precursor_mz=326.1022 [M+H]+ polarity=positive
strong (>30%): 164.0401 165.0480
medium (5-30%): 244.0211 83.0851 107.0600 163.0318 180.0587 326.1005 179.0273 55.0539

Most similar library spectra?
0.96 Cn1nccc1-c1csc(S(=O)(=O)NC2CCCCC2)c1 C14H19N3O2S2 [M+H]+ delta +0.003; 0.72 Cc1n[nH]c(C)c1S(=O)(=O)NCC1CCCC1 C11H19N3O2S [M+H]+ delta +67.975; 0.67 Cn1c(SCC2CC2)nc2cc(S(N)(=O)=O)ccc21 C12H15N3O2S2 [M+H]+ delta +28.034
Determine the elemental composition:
C18H15NO5
What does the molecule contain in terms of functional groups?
carboxylic acid, lactone, amide, benzene ring
Give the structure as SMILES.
CC1(C(=O)Nc2ccccc2C(=O)O)Cc2ccccc2C(=O)O1
Instrument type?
Orbitrap ID-X
CE:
45% (normalized)
